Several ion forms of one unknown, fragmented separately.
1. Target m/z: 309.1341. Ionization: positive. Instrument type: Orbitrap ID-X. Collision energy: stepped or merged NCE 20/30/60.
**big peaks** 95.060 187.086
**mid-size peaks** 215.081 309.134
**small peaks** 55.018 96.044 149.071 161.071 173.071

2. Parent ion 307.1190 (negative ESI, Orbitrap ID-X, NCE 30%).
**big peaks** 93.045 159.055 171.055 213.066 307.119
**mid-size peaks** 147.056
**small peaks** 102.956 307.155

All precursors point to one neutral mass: 308.1268 from 309.1341 as [M+H]+; 308.1263 from 307.1190 as [M-H]-.
Formula	C17H16N4O2
Fragments	from the [M+H]+ precursor, 215.081 C12H11N2O2+; 187.086 C11H11N2O+; 149.071 C8H9N2O+; 95.060 C5H7N2+
Smiles	O=C(CCCc1nc(=O)c2ccccc2[nH]1)Nc1ccncc1
